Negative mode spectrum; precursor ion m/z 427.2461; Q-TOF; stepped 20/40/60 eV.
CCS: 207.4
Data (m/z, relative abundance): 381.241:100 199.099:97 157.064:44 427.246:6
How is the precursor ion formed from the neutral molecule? [M+HCOO]-. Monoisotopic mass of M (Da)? 382.2481. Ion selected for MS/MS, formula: C22H31N6O3-. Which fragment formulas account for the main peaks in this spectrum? 381.241 C21H29N6O-; 199.099 C11H11N4-. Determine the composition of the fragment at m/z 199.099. C11H11N4-. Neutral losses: CH2O2 (formic acid from the adduct) to 381.241. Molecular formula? C21H30N6O. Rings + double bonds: 10. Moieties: tertiary amine; urea; benzene ring; piperidine. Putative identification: 3-phenyl-N-{[1-(propan-2-yl)piperidin-3-yl]methyl}-5H,6H,7H,8H-[1,2,4]triazolo[4,3-a]pyrazine-7-carboxamide. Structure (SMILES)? CC(C)N1CCCC(CNC(=O)N2CCn3c(nnc3-c3ccccc3)C2)C1.
